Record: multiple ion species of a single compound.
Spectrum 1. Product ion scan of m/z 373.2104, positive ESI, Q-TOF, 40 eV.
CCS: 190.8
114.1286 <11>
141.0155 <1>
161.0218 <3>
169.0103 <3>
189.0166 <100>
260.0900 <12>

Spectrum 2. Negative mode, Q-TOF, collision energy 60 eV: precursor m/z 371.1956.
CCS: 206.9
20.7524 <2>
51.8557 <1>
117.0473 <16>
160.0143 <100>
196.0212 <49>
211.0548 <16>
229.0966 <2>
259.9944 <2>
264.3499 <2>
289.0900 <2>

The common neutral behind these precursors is 372.2031 from 373.2104 as [M+H]+; 372.2029 from 371.1956 as [M-H]-.
{"formula": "C19H27F3N2O2", "fragments": "from the [M-H]- precursor, 196.0212 C9H4F2NO2-, 160.0143 C7H3F3O-", "smiles": "CCC1CCCN(C(C)(C)CNC(=O)c2cc(O)ccc2C(F)(F)F)C1"}
